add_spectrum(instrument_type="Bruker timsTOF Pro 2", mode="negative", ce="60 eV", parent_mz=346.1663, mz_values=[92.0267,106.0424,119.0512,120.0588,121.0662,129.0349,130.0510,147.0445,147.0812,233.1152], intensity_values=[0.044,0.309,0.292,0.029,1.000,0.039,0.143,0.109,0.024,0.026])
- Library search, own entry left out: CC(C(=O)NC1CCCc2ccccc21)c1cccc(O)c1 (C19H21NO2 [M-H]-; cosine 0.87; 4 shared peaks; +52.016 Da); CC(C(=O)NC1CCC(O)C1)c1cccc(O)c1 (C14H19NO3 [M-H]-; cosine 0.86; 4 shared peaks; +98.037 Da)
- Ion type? [M-H]-
- Neutral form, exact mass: 347.1733
- Molecular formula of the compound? C19H25NO5
- Any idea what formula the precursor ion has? C19H24NO5-
- Proposed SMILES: O=C(O)C1COCCN1C(=O)CCc1cccc(OC2CCCC2)c1
